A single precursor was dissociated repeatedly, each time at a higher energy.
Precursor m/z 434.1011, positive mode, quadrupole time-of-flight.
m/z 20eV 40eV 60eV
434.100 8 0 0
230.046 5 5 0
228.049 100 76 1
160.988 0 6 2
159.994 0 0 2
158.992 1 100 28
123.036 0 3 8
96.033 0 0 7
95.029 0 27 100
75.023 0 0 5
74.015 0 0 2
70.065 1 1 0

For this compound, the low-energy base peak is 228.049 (C10H11FNO2S+) and the high-energy base peak is 95.029 (C6H4F+).
Q: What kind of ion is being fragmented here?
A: [M+H]+
Q: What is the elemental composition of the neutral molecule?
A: C20H20FN3O3S2
Q: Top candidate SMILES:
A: N#CCCSc1ccccc1NC(=O)C1CCCN1S(=O)(=O)c1ccc(F)cc1
